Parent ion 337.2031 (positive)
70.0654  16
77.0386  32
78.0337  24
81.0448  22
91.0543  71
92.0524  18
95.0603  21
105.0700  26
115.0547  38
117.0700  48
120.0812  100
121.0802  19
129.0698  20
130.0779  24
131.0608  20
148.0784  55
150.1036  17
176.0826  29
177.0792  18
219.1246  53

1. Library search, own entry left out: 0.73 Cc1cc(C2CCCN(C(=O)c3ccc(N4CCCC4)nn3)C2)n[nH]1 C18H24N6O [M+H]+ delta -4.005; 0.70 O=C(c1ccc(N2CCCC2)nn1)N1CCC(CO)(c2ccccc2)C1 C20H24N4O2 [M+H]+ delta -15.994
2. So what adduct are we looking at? [M+H]+
3. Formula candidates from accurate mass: C20H24N4O (+2.4 ppm), C10H25FN10S (-3.0 ppm), C10H22F2N10O (+3.6 ppm), C14H26F2N4O3 (-4.4 ppm), C19H28O5 (+6.4 ppm); 25 CHNOPSFCl formulas within 10 ppm
4. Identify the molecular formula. C20H24N4O
5. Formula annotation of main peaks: 219.1246 C11H15N4O+; 176.0826 C9H10N3O+; 130.0779 C10H10+; 117.0700 C9H9+; 115.0547 C9H7+; 105.0700 C8H9+; 91.0543 C7H7+; 77.0386 C6H5+
6. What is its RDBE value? 11
7. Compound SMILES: N1(c2ccc(C(=O)NC3CC(C)(c4ccccc4)C3)nn2)CCCC1
8. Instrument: Bruker timsTOF Pro 2
9. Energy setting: 60 eV
10. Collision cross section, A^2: 198.0
